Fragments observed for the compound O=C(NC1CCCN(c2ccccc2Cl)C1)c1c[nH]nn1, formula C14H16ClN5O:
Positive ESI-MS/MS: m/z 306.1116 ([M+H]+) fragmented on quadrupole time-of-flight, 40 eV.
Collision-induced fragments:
major (> 30 %): 138.011; 166.042; 194.074 | moderate (5–30 %): 84.081; 130.066; 140.026; 152.027; 153.034; 158.097; 159.105; 192.058 | minor (≤ 5 %): 96.019; 111.000; 118.065; 144.081; 179.094
